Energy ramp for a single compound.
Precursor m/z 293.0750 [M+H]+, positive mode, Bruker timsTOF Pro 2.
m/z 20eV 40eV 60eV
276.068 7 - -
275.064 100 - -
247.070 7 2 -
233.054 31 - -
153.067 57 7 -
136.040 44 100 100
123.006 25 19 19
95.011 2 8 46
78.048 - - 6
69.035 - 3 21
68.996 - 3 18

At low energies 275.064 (C11H10F3N2O3+) dominates the spectrum; 136.040 (C7H6NO2+) does so at high energies.
{"formula": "C11H11F3N2O4", "smiles": "O=C(O)CC(NC(=O)c1cc(C2CC2)on1)C(F)(F)F"}
